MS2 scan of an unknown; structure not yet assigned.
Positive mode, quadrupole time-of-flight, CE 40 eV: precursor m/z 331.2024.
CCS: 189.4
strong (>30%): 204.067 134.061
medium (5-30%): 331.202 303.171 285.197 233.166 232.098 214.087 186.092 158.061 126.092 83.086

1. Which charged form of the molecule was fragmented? [M+H]+
2. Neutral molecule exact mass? 330.1943
3. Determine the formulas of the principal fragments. 303.171 C17H23N2O3+, 285.197 C18H25N2O+, 233.166 C14H21N2O+, 232.098 C13H14NO3+, 204.067 C11H10NO3+, 186.092 C12H12NO+, 134.061 C8H8NO+, 126.092 C7H12NO+
4. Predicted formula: C19H26N2O3
5. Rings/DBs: 8
6. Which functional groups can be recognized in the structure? amide; alcohol; benzene ring; piperidine
7. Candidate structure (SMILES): Cc1cc(C(=O)N2CCC(C)CC2)ccc1NC(=O)C1(O)CCC1
